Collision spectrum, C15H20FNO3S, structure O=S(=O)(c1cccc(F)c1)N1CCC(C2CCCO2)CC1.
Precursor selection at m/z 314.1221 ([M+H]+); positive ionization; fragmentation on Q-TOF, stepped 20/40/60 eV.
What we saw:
95.0301 100
188.0182 59
158.9920 55
314.1230 51
296.1128 29
121.1022 20
109.1020 15
93.0708 13
95.0865 11
139.1124 10
79.0554 9
284.1125 9
75.0241 7
202.0340 6
155.1311 6
82.0664 5
77.0395 5
74.0161 4
91.0552 4
123.0364 3
